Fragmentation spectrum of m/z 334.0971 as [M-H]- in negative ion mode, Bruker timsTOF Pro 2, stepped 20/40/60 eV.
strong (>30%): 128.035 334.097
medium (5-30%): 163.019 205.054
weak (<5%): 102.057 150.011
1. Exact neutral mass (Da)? 335.1037
2. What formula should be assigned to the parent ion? C16H17ClN3O3-
3. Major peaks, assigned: 205.054 C11H10ClN2-; 128.035 C5H6NO3-
4. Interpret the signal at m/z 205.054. C11H10ClN2-
5. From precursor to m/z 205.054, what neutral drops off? C5H7NO3
6. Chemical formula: C16H18ClN3O3
7. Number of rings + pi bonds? 9
8. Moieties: carboxylic acid; urea; benzene ring; indole; aryl chloride
9. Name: 3-({7-chloro-1H,2H,3H,4H-pyrazino[1,2-a]indole-2-carbonyl}amino)-2-methylpropanoic acid
10. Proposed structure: CC(CNC(=O)N1CCn2c(cc3ccc(Cl)cc32)C1)C(=O)O
